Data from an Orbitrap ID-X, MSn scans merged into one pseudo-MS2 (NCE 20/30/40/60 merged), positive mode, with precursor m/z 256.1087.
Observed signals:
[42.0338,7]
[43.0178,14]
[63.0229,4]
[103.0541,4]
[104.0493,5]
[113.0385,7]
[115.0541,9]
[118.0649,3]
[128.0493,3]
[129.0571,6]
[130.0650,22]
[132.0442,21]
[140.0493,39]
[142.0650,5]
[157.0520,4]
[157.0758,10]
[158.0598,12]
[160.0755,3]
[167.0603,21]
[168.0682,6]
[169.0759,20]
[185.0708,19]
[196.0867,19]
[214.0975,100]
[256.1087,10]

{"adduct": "[M+H]+", "neutral_mass": "255.1008", "fragments": "214.0975 C12H12N3O+, 167.0603 C11H7N2+, 140.0493 C10H6N+, 132.0442 C8H6NO+, 130.0650 C9H8N+", "neutral_losses": "C2H2O (ketene) to 214.0975", "formula": "C14H13N3O2", "rdbe": "10", "groups": "amide; lactam; nitrile; benzene ring; pyrrolidine", "smiles": "CC(=O)N1CC(C#N)C2(C1)C(=O)Nc1ccccc12"}
